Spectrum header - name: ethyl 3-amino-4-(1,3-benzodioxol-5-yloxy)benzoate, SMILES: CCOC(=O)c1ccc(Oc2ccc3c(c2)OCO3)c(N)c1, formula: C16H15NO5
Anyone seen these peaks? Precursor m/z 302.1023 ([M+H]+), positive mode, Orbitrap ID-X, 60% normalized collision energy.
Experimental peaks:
80.0491 11, 81.0332 15, 96.0441 32, 107.0125 16, 108.0441 18, 124.0391 100, 152.0342 41
